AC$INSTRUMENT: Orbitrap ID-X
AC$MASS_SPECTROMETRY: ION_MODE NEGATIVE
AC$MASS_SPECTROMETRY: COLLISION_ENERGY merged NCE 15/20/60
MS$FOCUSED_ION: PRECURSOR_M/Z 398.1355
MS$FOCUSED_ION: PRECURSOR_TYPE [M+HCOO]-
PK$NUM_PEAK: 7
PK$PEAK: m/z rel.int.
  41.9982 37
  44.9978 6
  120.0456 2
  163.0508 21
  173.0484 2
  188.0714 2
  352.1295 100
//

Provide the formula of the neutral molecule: C19H19N3O4
Structure, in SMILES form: COc1cccc(N2CC(NC(=O)c3cccc(C(N)=O)c3)CC2=O)c1
